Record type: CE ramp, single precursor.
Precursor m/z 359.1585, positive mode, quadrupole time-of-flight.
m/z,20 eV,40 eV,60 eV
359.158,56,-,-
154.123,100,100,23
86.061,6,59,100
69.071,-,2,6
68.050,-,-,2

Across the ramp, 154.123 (C9H16NO+) is the base peak at the low end and 86.061 (C4H8NO+) at the high end.
Ion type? [M+H]+
Assign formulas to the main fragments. 154.123 C9H16NO+; 86.061 C4H8NO+
Formula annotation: C17H21F3N2O3
Deduced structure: O(c1cccc(NC(=O)C2COCCN2CC2CCC2)c1)C(F)(F)F
